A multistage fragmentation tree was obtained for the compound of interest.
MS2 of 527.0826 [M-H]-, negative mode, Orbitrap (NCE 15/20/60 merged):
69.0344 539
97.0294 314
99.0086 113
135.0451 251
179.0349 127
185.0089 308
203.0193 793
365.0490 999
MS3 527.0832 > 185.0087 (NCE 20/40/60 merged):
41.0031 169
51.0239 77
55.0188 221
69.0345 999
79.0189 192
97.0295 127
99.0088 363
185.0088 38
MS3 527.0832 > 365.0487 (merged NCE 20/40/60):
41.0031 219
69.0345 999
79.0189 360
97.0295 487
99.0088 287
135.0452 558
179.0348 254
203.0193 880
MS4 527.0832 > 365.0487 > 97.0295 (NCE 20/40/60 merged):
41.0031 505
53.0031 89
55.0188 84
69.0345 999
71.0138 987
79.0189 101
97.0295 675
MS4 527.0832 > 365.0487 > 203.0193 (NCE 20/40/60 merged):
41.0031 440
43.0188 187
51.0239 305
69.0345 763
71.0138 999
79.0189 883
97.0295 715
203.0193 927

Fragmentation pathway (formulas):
C25H19O13- -(C18H14O7)-> C7H5O6-
C25H19O13- -(C9H6O3)-> C16H13O10- -(C11H8O8)-> C5H5O2-
C25H19O13- -(C9H6O3)-> C16H13O10- -(C9H6O3)-> C7H7O7-
- What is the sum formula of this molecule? C25H20O13
- Can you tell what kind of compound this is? Organic acids and derivatives > Carboxylic acids and derivatives > Tetracarboxylic acids and derivatives
- Translate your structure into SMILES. O=C(C=Cc1ccc(O)c(O)c1)OC1C=C(C(=O)O)OC(C(=O)O)C1OC(=O)C=Cc1ccc(O)c(O)c1
- Library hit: (2S,3R,4R)-3,4-bis[[(E)-3-(3,4-dihydroxyphenyl)prop-2-enoyl]oxy]-3,4-dihydro-2H-pyran-2,6-dicarboxylic acid
